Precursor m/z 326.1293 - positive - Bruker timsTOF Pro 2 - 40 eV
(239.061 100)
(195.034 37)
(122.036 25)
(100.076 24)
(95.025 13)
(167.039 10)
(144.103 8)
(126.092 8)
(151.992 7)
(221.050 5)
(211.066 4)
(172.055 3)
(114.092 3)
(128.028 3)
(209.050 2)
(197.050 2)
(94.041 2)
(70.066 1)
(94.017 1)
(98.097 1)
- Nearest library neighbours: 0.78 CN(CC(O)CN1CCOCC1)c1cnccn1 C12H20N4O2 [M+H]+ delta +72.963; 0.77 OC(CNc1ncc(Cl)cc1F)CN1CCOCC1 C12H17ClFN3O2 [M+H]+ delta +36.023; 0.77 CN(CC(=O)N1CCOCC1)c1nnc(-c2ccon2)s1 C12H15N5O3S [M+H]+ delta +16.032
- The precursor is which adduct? [M+H]+
- Which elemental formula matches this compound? C13H19N5O3S
- Can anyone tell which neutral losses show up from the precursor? C4H9NO (morpholine) to 239.061
- What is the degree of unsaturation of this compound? 7
- Structure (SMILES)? CN(CC(O)CN1CCOCC1)c1nnc(-c2ccon2)s1
